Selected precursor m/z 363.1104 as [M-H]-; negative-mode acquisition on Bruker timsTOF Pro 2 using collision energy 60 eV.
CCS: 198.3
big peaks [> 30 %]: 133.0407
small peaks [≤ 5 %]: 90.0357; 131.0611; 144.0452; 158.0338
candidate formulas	C19H16N4O4 (+1.4 ppm), C12H26Cl2N2O6 (+2.4 ppm), C19H24O3S2 (+2.7 ppm), C16H23ClF2N2OS (-3.0 ppm), C12H25FO9S (-7.3 ppm); 113 CHNOPSFCl formulas within 10 ppm
formula	C19H16N4O4
fragments	133.0407 C7H5N2O-
smiles	NC(=O)Nc1cccc(NC(=O)c2cc(-c3ccc4c(c3)CCO4)no2)c1
